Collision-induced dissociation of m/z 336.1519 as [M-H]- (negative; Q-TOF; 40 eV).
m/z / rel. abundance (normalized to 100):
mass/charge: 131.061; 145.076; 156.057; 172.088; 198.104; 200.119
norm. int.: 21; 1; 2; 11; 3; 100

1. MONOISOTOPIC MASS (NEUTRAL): 337.1590
2. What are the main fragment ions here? 200.119 C12H14N3-; 172.088 C10H10N3-; 131.061 C8H7N2-
3. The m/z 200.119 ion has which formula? C12H14N3-
4. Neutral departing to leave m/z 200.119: C8H5FO
5. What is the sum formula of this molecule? C20H20FN3O
6. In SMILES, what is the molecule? Fc1ccc(CC(=O)N2CCCC2c2nc3cc(C)ccc3[nH]2)cc1
